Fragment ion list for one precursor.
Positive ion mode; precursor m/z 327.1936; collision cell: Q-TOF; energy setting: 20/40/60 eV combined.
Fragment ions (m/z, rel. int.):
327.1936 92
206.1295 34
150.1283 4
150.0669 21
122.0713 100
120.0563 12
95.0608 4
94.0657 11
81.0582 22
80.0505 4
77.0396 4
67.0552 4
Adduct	[M+H]+
Precursor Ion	C17H23N6O+
Formula	C17H22N6O
Smiles	CC(C)Cn1nnc2c1CC(c1nc(-c3ccn(C)c3)no1)CC2
